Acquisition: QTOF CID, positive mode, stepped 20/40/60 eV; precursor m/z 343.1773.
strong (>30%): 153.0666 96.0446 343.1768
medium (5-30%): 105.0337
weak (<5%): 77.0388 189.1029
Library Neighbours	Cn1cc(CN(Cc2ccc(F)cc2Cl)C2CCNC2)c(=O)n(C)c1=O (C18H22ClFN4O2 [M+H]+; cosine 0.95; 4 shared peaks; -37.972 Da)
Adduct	[M+H]+
Formula	C18H22N4O3
Rdbe	10
Groups	amide; secondary amine; benzene ring; pyrrolidine; pyrimidine
Name	N-[(1,3-dimethyl-2,4-dioxo-1,2,3,4-tetrahydropyrimidin-5-yl)methyl]-N-(pyrrolidin-3-yl)benzamide
Smiles	c1ccc(C(=O)N(Cc2cn(C)c(=O)n(C)c2=O)C2CCNC2)cc1
